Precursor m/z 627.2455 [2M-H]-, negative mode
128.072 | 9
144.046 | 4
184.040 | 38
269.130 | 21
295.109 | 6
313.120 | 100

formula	C17H18N2O4
fragments	313.120 C17H17N2O4-, 295.109 C17H15N2O3-, 269.130 C16H17N2O2-, 184.040 C11H6NO2-, 128.072 C6H10NO2-
smiles	O=C(O)C1CCCCN1C(=O)Cn1ccc(=O)c2ccccc21
name	1-[2-(4-oxo-1,4-dihydroquinolin-1-yl)acetyl]piperidine-2-carboxylic acid
instrument	Bruker timsTOF Pro 2
collision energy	stepped 20/40/60 eV
ccs	247.8
